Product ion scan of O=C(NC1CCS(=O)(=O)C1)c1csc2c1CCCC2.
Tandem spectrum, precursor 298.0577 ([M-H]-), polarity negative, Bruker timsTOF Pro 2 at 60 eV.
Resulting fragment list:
63.963 : 53 "O2S-"
78.986 : 35 "CH3O2S-"
80.980 : 4 "C4HS-"
82.997 : 7 "C4H3S-"
109.011 : 20 "C6H5S-"
111.027 : 3 "C6H7S-"
137.043 : 100 "C8H9S-"
Ion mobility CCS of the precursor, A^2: 171.2
